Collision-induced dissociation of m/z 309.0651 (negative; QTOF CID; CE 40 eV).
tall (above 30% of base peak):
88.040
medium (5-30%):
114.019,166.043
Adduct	[M-H]-
Neutral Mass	310.0720
Formula	C14H15ClN2O4
Groups	carboxylic acid; amide; lactam; benzene ring; aryl chloride
Smiles	CC(NC(=O)C1CCN(c2cccc(Cl)c2)C1=O)C(=O)O
